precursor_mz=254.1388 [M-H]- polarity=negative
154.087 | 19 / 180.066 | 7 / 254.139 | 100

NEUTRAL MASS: 255.1471
CANDIDATE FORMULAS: C7H22N5O3P (+0.2 ppm), C8H22ClN5O2 (-0.5 ppm), C14H22FNS (+1.5 ppm), C11H23F2NOS (-3.0 ppm), C13H21NO4 (-3.8 ppm)
FORMULA: C13H21NO4
FRAGMENTS: 180.066 C9H10NO3-, 154.087 C8H12NO2-
CLASS: Carboxylic acids and derivatives
SMILES: CC(C)(C)OC(=O)N1C(C(=O)O)CC2CCCC21
INSTRUMENT: Orbitrap ID-X
COLLISION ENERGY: NCE 20
